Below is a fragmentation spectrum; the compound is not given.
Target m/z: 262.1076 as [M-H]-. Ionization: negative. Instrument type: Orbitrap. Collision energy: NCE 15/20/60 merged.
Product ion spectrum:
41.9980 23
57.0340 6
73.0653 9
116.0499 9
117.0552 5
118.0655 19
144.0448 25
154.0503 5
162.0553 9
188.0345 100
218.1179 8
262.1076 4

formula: C14H17NO4
smiles: CC(C)(C)OC(=O)N1CCc2cccc(C(=O)O)c21
